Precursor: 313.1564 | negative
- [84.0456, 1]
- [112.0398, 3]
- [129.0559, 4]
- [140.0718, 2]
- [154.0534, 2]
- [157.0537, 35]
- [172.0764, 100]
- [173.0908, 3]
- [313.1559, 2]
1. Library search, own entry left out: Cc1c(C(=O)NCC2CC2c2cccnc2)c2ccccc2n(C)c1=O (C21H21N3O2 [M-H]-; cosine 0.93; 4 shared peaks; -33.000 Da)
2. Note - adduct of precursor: [M-H]-
3. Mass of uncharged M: 314.1630
4. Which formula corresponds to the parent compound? C18H22N2O3
5. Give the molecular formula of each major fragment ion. 172.0764 C11H10NO-; 157.0537 C10H7NO-
6. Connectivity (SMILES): Cc1c(C(=O)NC(CO)C2CCC2)c2ccccc2n(C)c1=O
7. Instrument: Bruker timsTOF Pro 2
8. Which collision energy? 40 eV
9. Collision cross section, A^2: 177.7
